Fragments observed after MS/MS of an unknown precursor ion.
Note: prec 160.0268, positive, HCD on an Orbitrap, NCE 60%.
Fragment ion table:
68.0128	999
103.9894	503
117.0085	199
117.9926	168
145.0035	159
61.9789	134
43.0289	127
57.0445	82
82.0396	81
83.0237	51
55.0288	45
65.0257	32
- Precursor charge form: [M+H]+
- Assign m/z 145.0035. C4H4ClN3O+
- Molecular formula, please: C5H6ClN3O
- Structural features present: methoxy; aniline nitrogen; aryl chloride
- SMILES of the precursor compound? COc1cc(Cl)nnc1N
